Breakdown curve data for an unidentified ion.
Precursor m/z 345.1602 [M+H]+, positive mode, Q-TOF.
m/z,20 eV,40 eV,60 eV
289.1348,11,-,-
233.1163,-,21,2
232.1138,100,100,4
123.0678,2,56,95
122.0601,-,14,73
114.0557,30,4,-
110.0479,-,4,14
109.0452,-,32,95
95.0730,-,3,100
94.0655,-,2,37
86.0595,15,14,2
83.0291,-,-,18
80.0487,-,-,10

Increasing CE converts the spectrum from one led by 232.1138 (C14H15FNO+) to one led by 95.0730 (C6H9N+).
- Main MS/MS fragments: 289.1348 C16H18FN2O2+, 232.1138 C14H15FNO+, 123.0678 C7H9NO+, 122.0601 C7H8NO+, 114.0557 C5H8NO2+, 109.0452 C7H6F+, 95.0730 C6H9N+, 94.0655 C6H8N+
- Which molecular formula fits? C19H21FN2O3
- What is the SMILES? CCC(=O)NCC(=O)Nc1ccc(OCc2cccc(F)c2)cc1C
